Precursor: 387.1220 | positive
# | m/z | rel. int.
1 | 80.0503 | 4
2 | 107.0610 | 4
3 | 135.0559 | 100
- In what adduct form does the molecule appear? [M+H]+
- Formula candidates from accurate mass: C15H17F3N6OS (+2.7 ppm), C17H23O8P (+4.3 ppm), C13H20F6O6 (-4.4 ppm), C17H16ClFN8 (-6.0 ppm), C12H22N2O12 (-6.6 ppm); 150 CHNOPSFCl formulas within 10 ppm
- Neutral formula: C15H17F3N6OS
- What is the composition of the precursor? C15H18F3N6OS+
- Candidate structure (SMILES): CNc1ccc(C(=O)N2CCCN(c3nnc(C(F)(F)F)s3)CC2)cn1
- Instrument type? Bruker timsTOF Pro 2
- Energy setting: 40 eV
- Collision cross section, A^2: 177.3
